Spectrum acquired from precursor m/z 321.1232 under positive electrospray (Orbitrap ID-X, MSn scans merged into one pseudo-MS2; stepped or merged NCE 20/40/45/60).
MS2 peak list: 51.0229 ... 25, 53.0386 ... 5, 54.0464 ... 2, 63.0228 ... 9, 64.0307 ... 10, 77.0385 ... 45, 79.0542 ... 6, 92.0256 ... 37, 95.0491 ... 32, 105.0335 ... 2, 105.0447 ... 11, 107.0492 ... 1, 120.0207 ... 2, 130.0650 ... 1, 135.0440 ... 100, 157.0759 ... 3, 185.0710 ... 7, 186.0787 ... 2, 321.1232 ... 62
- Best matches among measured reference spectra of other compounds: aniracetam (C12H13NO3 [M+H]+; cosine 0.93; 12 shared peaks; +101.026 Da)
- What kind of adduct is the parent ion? [M+H]+
- Candidate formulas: C11H17F5N2O3 (0.0 ppm), C19H16N2O3 (-0.5 ppm), C7H16F4N8S (+1.4 ppm), C11H20N4O5S (+1.5 ppm), C12H21F4O3P (-1.6 ppm); 29 CHNOPSFCl formulas within 5 ppm
- Chemical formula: C19H16N2O3
- Give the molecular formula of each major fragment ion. 135.0440 C8H7O2+, 95.0491 C6H7O+, 92.0256 C6H4O+, 77.0385 C6H5+, 64.0307 C5H4+
- Which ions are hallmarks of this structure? 135.0440 = methylenedioxybenzyl or methoxybenzoyl; 105.0335 = benzoyl; 77.0385 = phenyl
- Class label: Organoheterocyclic compounds > Isoquinolines and derivatives > Isoquinolones and derivatives
- What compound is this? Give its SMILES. COc1ccccc1C(=O)N1CCn2c1cc1ccccc1c2=O
